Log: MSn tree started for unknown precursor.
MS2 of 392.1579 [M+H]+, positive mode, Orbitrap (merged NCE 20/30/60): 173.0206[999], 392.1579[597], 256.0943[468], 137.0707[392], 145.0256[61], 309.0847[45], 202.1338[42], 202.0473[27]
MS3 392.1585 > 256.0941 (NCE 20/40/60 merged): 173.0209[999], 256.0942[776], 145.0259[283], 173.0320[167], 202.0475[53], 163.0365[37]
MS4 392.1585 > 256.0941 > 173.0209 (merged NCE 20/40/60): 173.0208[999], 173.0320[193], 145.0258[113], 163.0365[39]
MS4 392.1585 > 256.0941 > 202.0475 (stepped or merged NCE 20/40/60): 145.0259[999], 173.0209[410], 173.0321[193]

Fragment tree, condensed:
C20H21F3N3O2+ -(C7H8N2O)-> C13H13F3NO+ -(C5H9N)-> C8H4F3O+
C20H21F3N3O2+ -(C7H8N2O)-> C13H13F3NO+ -(C4H6)-> C9H7F3NO+
Anyone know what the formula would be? C20H20F3N3O2
Structure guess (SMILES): O=C(c1cccc(C(F)(F)F)c1)N1CCC(n2nc(C3CC3)ccc2=O)CC1
